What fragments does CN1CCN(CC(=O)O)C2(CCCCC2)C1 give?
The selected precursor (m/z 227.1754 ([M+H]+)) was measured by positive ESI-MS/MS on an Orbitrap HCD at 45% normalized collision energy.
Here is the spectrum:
44.0495: 120, 56.0495: 999, 58.0651: 499, 67.0542: 170, 95.0855: 812, 102.0549: 512, 126.1277: 788, 152.1434: 451
